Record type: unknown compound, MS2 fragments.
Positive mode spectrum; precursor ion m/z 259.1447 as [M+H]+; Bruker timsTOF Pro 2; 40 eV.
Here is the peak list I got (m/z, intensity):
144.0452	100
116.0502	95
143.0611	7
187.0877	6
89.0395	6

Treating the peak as [M+H]+ leaves a neutral of 259.1447 - 1.0073 = 258.1374 Da.
We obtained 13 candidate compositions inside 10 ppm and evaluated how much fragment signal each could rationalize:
C8H18N8S -0.3 ppm, 3%
C7H20ClFN6O +1.2 ppm, 50%
C6H20FN6O2P +1.9 ppm, 100%
C15H18N2O2 +2.3 ppm, 100%
C8H15FN8O +8.3 ppm, 55%
Tied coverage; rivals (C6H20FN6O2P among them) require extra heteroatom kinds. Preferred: C15H18N2O2, +2.3 ppm, RDBE 8.
Subformula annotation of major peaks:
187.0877 C11H11N2O+, loss of C4H8O
144.0452 C9H6NO+, loss of C6H13NO
143.0611 C9H7N2+, loss of C6H12O2
116.0502 C8H6N+, loss of C7H13NO2
The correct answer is 4-(3,3-dimethylmorpholine-4-carbonyl)-1H-indole, C15H18N2O2, SMILES c1ccc2[nH]ccc2c1C(=O)N1CCOCC1(C)C.
